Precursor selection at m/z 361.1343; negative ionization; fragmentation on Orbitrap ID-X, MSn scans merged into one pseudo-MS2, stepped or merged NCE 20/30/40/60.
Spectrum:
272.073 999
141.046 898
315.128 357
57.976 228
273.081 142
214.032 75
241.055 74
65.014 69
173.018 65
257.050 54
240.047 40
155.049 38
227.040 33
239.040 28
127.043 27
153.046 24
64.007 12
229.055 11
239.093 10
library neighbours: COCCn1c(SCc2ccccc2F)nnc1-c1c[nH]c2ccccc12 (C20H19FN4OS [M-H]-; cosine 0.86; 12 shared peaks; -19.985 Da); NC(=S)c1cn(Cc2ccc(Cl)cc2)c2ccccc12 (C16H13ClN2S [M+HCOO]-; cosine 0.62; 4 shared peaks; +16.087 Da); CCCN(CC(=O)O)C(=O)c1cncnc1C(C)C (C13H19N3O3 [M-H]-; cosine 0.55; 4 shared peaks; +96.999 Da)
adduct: [M+HCOO]-
neutral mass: 316.1358
formula: C16H20N4OS
fragments: 315.128 C16H19N4OS-, 273.081 C13H13N4OS-, 257.050 C12H9N4OS-, 241.055 C12H9N4S-, 227.040 C11H7N4S-, 214.032 C10H6N4S-
smiles: c1ccc2c(-c3nnc(SC(C)C)n3CCOC)c[nH]c2c1
